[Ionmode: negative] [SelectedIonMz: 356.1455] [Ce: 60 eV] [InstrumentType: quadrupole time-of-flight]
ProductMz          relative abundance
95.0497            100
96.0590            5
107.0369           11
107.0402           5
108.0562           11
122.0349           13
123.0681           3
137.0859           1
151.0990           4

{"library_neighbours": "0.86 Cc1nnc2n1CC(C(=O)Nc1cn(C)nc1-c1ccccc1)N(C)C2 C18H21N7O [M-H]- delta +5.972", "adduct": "[M-H]-", "formula": "C14H18F3N7O", "fragments": "151.0990 C7H11N4-, 123.0681 C5H7N4-, 122.0349 C5H4N3O-, 108.0562 C5H6N3-, 107.0369 C4H3N4-", "groups": "amide, tertiary amine, pyrazole, trifluoromethyl", "smiles": "Cc1cc(NC(=O)C2Cn3c(C)nnc3CN2C)nn1CC(F)(F)F"}
